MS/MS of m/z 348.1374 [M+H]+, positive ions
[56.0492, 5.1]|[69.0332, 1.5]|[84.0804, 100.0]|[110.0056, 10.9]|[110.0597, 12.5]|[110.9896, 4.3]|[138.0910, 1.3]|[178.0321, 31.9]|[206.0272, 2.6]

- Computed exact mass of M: 347.1304
- Candidate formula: C17H21N3O3S
- Annotated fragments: 178.0321 C9H8NOS+, 110.0597 C6H8NO+, 84.0804 C5H10N+
- Which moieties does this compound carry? amide; piperidine; thiophene
- Which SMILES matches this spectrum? CNC(=O)C1CCCCN1C(=O)Cc1nc(-c2ccsc2)oc1C
- Which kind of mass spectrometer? Orbitrap ID-X
- CE: NCE 60
